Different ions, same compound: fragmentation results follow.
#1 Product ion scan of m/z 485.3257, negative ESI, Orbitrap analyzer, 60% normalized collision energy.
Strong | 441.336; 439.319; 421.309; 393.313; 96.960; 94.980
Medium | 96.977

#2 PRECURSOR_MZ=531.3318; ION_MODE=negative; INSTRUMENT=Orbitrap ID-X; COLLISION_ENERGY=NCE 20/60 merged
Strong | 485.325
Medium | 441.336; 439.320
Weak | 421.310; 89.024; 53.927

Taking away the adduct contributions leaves 486.3330 from 485.3257 as [M-H]-, 486.3336 from 531.3318 as [M+HCOO]-.
FORMULA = C30H46O5
FRAGMENTS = from the [M-H]- precursor, 441.336 C29H45O3-, 439.319 C29H43O3-, 421.309 C29H41O2-, 393.313 C28H41O-
SMILES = C=C(C)C1CCC2(C(=O)O)CCC3(C(=O)O)C(CCC4C5(C)CCC(O)C(C)(C)C5CCC43C)C12
